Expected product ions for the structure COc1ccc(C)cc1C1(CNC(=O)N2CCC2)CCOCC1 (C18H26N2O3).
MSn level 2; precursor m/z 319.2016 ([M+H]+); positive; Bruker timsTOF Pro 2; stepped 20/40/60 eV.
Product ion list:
m/z,abundance [%]
84.046,15
101.072,36
105.071,27
123.082,16
135.081,24
149.061,27
173.097,22
175.112,17
186.105,18
197.129,27
201.128,34
319.203,100
